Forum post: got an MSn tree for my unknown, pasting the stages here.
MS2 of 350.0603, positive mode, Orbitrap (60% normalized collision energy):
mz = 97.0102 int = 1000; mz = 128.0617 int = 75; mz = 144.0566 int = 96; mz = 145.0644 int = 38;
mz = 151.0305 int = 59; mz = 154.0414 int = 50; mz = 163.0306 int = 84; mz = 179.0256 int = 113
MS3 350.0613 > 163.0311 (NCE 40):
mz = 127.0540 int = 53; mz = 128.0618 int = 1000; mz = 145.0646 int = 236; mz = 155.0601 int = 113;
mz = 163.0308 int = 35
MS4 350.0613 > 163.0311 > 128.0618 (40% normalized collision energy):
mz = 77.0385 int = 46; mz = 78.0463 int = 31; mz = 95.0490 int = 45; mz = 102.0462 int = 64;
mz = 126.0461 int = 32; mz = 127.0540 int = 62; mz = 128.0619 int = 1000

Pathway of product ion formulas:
C17H17ClNO3S+ -(C7H9NO3S)-> C10H8Cl+ -(Cl)-> C10H8+
Question: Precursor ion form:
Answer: [M+H]+
Question: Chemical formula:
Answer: C17H16ClNO3S
Question: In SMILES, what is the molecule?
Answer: O=C(O)C1CN(C(=O)Cc2ccsc2)CC1c1ccc(Cl)cc1
